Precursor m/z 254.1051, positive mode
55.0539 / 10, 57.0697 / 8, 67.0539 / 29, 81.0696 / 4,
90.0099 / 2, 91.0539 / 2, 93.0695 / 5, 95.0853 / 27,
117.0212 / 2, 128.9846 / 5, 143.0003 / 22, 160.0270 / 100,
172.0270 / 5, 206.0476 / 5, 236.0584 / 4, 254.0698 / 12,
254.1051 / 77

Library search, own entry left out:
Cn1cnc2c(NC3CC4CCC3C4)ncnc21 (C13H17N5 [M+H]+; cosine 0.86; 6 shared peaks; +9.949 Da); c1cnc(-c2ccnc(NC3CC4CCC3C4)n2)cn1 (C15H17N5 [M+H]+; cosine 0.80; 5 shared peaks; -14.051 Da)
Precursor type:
[M+H-H2O]+
Uncharged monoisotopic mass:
271.1088
Candidate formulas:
C12H18ClN3O2 (-1.4 ppm), C10H22FNO2S2 (+2.9 ppm), C7H15F2N5O4 (-3.0 ppm); 9 CHNOPSFCl formulas within 5 ppm
Proposed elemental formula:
C12H18ClN3O2
Which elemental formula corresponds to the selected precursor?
C12H17ClN3O+
Formula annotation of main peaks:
206.0476 C10H9ClN3+, 172.0270 C6H7ClN3O+, 160.0270 C5H7ClN3O+, 143.0003 C5H4ClN2O+, 95.0853 C7H11+, 67.0539 C5H7+, 57.0697 C4H9+, 55.0539 C4H7+
Structure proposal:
COc1ncc(Cl)c(NCC2(O)CCCCC2)n1
MS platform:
Orbitrap ID-X
CE:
NCE 20/30/60 merged
